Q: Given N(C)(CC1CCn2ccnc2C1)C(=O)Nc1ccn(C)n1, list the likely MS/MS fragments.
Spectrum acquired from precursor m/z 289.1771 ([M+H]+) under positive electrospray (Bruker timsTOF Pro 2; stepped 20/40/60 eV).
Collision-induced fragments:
strong (>30%): 135.093 166.135 289.178
medium (5-30%): 119.061 120.069 121.077 124.051 133.077
Collision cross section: 161.7
